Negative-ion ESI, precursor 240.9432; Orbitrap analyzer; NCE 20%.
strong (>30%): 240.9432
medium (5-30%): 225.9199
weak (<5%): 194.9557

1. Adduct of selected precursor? [M-H]-
2. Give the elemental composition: C8H7BrN2S
3. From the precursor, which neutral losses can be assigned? CH3 (a methyl radical) to 225.9199
4. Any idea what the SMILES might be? CSc1nc2ccc(Br)cc2[nH]1
